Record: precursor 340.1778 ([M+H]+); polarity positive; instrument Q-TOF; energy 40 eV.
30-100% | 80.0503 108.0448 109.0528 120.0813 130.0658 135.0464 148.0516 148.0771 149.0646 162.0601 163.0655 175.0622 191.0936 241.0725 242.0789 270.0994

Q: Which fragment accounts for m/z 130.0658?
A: C9H8N+
Q: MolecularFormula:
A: C18H21N5O2
Q: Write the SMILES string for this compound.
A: Cc1noc2ncnc(N(Cc3ccnc(OC(C)C)c3)C3CC3)c12
Q: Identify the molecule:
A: N-cyclopropyl-3-methyl-N-{[2-(propan-2-yloxy)pyridin-4-yl]methyl}-[1,2]oxazolo[5,4-d]pyrimidin-4-amine
